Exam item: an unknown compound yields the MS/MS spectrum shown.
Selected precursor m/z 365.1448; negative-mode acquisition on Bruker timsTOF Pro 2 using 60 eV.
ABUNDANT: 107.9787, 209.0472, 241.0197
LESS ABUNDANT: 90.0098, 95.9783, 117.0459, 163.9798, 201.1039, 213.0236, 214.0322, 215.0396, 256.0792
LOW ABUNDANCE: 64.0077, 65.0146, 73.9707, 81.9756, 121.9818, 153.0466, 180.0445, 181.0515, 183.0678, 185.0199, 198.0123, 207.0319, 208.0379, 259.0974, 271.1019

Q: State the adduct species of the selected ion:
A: [M-H]-
Q: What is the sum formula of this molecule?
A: C20H22N4OS
Q: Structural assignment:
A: CSc1nn(-c2ccccc2)c(NC(=O)CC2CC3CCC2C3)c1C#N
